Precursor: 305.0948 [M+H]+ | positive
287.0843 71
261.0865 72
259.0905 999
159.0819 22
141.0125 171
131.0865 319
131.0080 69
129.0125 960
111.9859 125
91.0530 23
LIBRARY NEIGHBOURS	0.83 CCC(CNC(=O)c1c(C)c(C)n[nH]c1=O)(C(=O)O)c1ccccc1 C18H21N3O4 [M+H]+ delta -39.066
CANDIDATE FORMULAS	C15H16N2O3S (-2.1 ppm), C9H15F3N2O6 (-2.3 ppm), C17H17ClO3 (+3.0 ppm), C8H16N8OS2 (-4.4 ppm), C13H15F3N2OS (+5.9 ppm); 57 CHNOPSFCl formulas within 10 ppm
FORMULA	C15H16N2O3S
FRAGMENTS	259.0905 C14H15N2OS+; 141.0125 C5H5N2OS+; 131.0865 C10H11+; 129.0125 C4H5N2OS+; 111.9859 C4H2NOS+
GROUPS	carboxylic acid; amide; benzene ring; thiazole
SMILES	c1(C(=O)NCC(CC)(C(=O)O)c2ccccc2)cscn1
INSTRUMENT	Bruker timsTOF Pro 2
COLLISION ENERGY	20 eV
CCS	163.5
